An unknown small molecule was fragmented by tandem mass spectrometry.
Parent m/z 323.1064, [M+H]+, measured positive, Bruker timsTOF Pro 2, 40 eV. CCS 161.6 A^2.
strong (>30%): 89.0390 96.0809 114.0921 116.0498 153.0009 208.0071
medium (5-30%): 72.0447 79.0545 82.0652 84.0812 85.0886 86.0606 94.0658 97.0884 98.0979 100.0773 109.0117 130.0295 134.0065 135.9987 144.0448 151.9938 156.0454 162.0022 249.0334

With [M+H]+ as the ion type, we get M = 323.1064 - 1.0073 = 322.0991.
Candidates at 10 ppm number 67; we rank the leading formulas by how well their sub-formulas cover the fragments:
C15H18N2O4S +1.2 ppm, 100%
C9H19N6O3PS +4.4 ppm, 97%
C10H13F3N6O3 -3.1 ppm, 86%
C14H16FN4O2P -1.1 ppm, 83%
With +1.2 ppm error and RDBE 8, C15H18N2O4S fits the fragments better than the alternatives.
Main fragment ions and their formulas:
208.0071 C9H6NO3S+, loss of C6H13NO
153.0009 C7H5O2S+, loss of C8H14N2O2
116.0498 C8H6N+, loss of C7H13NO4S
114.0921 C6H12NO+, loss of C9H7NO3S
96.0809 C6H10N+, loss of C9H9NO4S
Candidate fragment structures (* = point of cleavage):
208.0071 *S(=O)(=O)c1ccccc1-c1ccno1
114.0921 *N1CCCC(CO)C1
96.0809 *CC1CCCN(*)C1
What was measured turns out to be c1ccc(S(=O)(=O)N2CCCC(CO)C2)c(-c2ccno2)c1, i.e. C15H18N2O4S.
